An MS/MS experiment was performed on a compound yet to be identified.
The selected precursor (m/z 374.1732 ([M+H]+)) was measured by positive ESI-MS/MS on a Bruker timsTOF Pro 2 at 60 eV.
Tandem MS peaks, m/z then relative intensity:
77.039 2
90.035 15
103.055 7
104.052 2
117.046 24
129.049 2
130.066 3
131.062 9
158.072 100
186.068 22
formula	C20H19N7O
smiles	CCc1n[nH]c(-c2ccccc2NC(=O)c2ccc(-c3nnc(C)[nH]3)cc2)n1
